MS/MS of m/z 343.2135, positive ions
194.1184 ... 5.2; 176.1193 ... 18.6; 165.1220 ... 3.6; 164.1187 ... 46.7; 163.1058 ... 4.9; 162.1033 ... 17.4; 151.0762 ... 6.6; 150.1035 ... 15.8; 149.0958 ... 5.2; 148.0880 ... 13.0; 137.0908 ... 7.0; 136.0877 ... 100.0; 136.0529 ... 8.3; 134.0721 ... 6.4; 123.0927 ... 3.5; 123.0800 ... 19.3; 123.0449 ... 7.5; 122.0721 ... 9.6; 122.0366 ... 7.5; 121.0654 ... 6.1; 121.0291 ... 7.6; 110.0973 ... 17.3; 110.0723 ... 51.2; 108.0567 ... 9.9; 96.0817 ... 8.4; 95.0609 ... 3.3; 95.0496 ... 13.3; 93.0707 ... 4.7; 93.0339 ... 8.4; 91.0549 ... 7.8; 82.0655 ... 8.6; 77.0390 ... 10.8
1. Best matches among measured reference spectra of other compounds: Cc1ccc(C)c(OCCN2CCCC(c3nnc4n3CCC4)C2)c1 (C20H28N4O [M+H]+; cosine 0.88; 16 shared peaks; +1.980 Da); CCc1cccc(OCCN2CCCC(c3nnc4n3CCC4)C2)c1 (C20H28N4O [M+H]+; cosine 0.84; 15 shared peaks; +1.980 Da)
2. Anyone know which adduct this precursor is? [M+H]+
3. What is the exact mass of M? 342.2056
4. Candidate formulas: C19H26N4O2 (+1.9 ppm), C14H26F4N4O (+5.7 ppm), C9H30N10S2 (-10.0 ppm); 35 CHNOPSFCl formulas within 10 ppm
5. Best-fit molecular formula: C19H26N4O2
6. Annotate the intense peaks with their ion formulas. 164.1187 C9H14N3+; 136.0877 C7H10N3+; 110.0723 C5H8N3+
7. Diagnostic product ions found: 77.0390 = phenyl
8. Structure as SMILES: COc1ccccc1OCCN1CCCC(c2nnc3n2CCC3)C1
9. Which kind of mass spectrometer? Bruker timsTOF Pro 2
10. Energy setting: 60 eV
11. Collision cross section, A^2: 181.5
